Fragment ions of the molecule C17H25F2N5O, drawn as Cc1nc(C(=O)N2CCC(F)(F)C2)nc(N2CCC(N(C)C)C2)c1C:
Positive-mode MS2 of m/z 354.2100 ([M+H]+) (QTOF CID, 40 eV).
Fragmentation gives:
134.073 9
146.073 9
157.077 9
174.067 15
174.104 56
176.119 6
191.130 11
203.130 6
204.138 48
219.161 13
269.122 28
281.122 43
283.138 42
309.153 100
326.180 30
354.211 38
